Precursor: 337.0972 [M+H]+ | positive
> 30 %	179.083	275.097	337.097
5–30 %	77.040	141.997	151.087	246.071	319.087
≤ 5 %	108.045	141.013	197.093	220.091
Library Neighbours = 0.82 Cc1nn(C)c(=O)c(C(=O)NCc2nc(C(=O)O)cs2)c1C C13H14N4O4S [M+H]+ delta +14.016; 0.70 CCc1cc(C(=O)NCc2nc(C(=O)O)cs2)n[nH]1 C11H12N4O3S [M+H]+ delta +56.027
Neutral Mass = 336.0892
Formula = C14H16N4O4S
Fragments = 319.087 C14H15N4O3S+; 275.097 C13H15N4OS+; 179.083 C9H11N2O2+; 151.087 C8H11N2O+; 141.997 C5H4NO2S+
Rdbe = 9
Smiles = CCc1n[nH]c(=O)c(C(=O)NCc2nc(C(=O)O)cs2)c1CC
Name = 2-{[(5,6-diethyl-3-oxo-2,3-dihydropyridazin-4-yl)formamido]methyl}-1,3-thiazole-4-carboxylic acid
Instrument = Bruker timsTOF Pro 2
Collision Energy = stepped 20/40/60 eV
Ccs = 175.3
